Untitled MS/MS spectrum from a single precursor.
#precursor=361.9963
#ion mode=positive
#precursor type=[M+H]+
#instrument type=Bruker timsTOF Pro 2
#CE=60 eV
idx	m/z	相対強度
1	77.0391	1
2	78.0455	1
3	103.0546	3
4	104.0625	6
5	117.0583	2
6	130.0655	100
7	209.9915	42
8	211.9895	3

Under [M+H]+, neutral M equals 361.9963 - 1.0073 = 360.9890 Da.
Allowing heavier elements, C15H12BrN3OS fits at +1.6 ppm (RDBE 11).
Annotated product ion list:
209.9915 C9H9BrN+, loss of C6H4N2OS
130.0655 C9H8N+, loss of C6H5BrN2OS
104.0625 C8H8+, loss of C7H5BrN3OS
103.0546 C8H7+, loss of C7H6BrN3OS
Proposed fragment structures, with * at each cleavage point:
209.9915 *CN1CCc2ccc(Br)cc21
130.0655 *CN1CCc2ccc(*)cc21
Best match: 6-bromo-1-{[5-(thiophen-2-yl)-1,3,4-oxadiazol-2-yl]methyl}-2,3-dihydro-1H-indole (C15H12BrN3OS), SMILES c1(CN2CCc3ccc(Br)cc32)nnc(-c2cccs2)o1
